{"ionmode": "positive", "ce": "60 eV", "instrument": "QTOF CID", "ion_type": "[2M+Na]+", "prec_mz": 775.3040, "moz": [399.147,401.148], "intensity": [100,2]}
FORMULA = C18H24N4O3S
